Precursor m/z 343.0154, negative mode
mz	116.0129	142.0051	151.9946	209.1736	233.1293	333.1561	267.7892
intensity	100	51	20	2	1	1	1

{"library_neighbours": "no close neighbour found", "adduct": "[M-H]-", "candidate_formulas": "C13H13ClN2O5S (-2.0 ppm), C18H10ClFO4 (-7.2 ppm), C13H13Cl2F3O3 (+9.6 ppm); 139 CHNOPSFCl formulas within 10 ppm", "formula": "C13H13ClN2O5S", "precursor_ion": "C13H12ClN2O5S-", "smiles": "CNS(=O)(=O)c1cc(C(=O)Nc2ccc(Cl)cc2O)c(C)o1", "instrument": "Bruker timsTOF Pro 2", "collision_energy": "60 eV", "ccs": "194.7"}
